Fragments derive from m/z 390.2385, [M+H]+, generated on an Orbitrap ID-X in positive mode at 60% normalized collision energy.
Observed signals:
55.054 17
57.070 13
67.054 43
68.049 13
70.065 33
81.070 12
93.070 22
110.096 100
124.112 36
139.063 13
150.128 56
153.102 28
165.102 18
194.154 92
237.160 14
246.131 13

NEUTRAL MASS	389.2315
FORMULA	C21H31N3O4
DIAGNOSTIC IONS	70.065 = pyrrolinium (proline/pyrrolidine immonium); 57.070 = butyl cation
SMILES	COc1cccc(NC(=O)NC2CC3CCC(C2)N3C2CCOCC2)c1OC
NAME	1-(2,3-Dimethoxyphenyl)-3-[8-(oxan-4-yl)-8-azabicyclo[3.2.1]octan-3-yl]urea
